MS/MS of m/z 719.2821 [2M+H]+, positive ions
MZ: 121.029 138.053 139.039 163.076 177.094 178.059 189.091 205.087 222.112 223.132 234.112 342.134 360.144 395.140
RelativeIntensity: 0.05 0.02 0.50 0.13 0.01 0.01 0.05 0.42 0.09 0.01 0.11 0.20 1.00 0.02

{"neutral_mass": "359.1369", "formula": "C19H21NO6", "fragments": "360.144 C19H22NO6+; 342.134 C19H20NO5+; 205.087 C12H13O3+; 163.076 C10H11O2+; 139.039 C7H7O3+", "smiles": "Cc1oc(CNC(=O)CCc2ccc3c(c2)OCCCO3)cc1C(=O)O", "instrument": "Bruker timsTOF Pro 2", "collision_energy": "stepped 20/40/60 eV", "ccs": "253.7"}
